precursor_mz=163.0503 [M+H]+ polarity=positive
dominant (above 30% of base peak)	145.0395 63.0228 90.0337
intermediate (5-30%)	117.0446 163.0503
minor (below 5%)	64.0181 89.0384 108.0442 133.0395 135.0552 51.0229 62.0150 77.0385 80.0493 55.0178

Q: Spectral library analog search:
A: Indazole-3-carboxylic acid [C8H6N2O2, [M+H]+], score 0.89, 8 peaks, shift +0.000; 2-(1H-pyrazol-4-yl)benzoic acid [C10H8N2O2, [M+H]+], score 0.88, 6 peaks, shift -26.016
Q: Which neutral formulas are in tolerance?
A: C8H6N2O2 (+0.6 ppm)
Q: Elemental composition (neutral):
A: C8H6N2O2
Q: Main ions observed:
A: 145.0395 C8H5N2O+; 133.0395 C7H5N2O+; 117.0446 C7H5N2+
Q: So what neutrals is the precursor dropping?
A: H2O (water) to 145.0395; CH2O (formaldehyde) to 133.0395; CH2O2 (formic acid (or H2O + CO)) to 117.0446
Q: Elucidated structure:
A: O=C(O)c1ccc2cccnn12
Q: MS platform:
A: Orbitrap ID-X, MSn scans merged into one pseudo-MS2
Q: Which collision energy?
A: stepped or merged NCE 20/30/40/60
